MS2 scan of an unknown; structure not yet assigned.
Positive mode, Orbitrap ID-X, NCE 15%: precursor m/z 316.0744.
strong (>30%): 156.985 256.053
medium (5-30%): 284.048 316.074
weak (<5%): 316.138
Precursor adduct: [M+H]+. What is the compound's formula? C14H15ClFNO4. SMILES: COC(=O)C1CC(OC)CN1C(=O)c1ccc(F)cc1Cl.
